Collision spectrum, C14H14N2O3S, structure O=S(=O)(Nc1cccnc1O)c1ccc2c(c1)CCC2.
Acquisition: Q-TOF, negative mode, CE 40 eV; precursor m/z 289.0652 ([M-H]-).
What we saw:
63.963[18.7] <O2S->
117.071[50.2] <C9H9->
133.066[7.8]
181.033[100.0] <C9H9O2S->
CCS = 166.2
